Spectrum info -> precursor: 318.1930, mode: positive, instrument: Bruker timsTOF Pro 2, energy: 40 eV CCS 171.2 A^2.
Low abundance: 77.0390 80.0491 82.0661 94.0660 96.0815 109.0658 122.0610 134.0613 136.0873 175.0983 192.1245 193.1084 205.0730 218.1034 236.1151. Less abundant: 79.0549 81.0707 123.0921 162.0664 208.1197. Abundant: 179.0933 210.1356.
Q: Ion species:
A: [M+H]+
Q: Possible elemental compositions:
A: C11H26F3N5S (-1.2 ppm), C16H23N5O2 (+1.7 ppm), C16H31NOS2 (+3.2 ppm), C10H25F2N5O4 (-5.5 ppm), C15H27NO6 (+5.9 ppm); 15 CHNOPSFCl formulas within 10 ppm
Q: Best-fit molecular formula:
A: C16H23N5O2
Q: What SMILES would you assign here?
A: CNC(=O)c1nc(C2CCN(C(=O)C3CC3C3CC3)CC2)n[nH]1
